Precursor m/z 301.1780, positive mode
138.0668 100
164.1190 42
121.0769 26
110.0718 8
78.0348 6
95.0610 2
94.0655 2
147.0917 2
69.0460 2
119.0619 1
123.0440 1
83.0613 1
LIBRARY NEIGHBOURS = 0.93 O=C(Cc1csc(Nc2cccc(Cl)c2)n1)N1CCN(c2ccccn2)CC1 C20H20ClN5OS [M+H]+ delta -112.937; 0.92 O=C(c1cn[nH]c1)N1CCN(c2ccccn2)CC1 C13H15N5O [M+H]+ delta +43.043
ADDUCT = [M+H]+
CANDIDATE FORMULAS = C15H20N6O (+2.9 ppm), C12H26F2N2O2S (+8.1 ppm), C17H29ClS (+9.6 ppm); 22 CHNOPSFCl formulas within 10 ppm
FORMULA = C15H20N6O
FRAGMENTS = 164.1190 C9H14N3+; 138.0668 C6H8N3O+; 121.0769 C7H9N2+
SMILES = C1CN(c2ccccn2)CCN1C(=O)Nc1cc(C)n(C)n1
INSTRUMENT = Bruker timsTOF Pro 2
COLLISION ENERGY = stepped 20/40/60 eV
